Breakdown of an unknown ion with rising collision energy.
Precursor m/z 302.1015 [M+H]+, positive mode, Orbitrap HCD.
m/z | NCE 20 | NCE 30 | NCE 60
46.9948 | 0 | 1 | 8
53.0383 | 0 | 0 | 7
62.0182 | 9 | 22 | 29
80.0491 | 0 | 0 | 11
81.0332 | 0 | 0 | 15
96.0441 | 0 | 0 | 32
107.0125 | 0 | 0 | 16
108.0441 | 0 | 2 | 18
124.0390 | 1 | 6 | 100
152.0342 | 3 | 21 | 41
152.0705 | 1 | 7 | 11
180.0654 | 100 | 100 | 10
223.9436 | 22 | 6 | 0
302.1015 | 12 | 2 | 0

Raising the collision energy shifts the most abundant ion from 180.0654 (C9H10NO3+) to 124.0390 (C6H6NO2+).
{"formula": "C16H15NO5", "smiles": "CCOC(=O)c1ccc(Oc2ccc3c(c2)OCO3)c(N)c1"}
